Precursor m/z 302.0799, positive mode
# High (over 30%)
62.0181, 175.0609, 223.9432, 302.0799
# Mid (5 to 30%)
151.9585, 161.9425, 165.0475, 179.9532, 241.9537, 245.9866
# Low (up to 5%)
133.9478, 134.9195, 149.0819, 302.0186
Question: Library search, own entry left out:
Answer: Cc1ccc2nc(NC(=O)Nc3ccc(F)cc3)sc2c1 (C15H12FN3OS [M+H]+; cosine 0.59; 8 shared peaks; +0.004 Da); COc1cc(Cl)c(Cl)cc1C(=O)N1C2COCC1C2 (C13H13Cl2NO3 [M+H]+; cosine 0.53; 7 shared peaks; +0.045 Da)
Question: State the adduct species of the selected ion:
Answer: [M+H]+
Question: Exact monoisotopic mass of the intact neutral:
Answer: 301.0730
Question: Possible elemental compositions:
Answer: C14H12ClN5O (-1.4 ppm), C11H21ClFNOS2 (-3.6 ppm), C19H11NO3 (-4.2 ppm); 27 CHNOPSFCl formulas within 5 ppm
Question: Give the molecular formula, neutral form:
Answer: C14H12ClN5O
Question: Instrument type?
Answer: Orbitrap ID-X
Question: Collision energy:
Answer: NCE 20%
